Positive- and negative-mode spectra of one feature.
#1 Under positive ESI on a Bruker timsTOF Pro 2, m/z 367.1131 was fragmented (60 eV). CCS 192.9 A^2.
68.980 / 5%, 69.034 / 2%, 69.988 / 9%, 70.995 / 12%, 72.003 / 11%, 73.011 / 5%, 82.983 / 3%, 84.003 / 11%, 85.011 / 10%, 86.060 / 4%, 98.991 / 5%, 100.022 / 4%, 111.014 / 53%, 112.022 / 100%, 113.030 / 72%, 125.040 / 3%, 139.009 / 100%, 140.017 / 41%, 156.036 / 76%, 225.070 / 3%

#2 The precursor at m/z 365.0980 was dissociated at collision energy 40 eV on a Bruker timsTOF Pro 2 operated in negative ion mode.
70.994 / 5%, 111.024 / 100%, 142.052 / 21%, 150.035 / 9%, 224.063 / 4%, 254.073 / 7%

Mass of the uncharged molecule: 366.1058 from 367.1131 as [M+H]+; 366.1053 from 365.0980 as [M-H]-.
Neutral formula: C17H19FN2O4S. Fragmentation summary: from the [M-H]- precursor, 254.073 C11H14N2O3S-. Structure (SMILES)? Cc1nc(COc2ccc(F)cc2)sc1C(=O)NC1(CO)CCOC1.
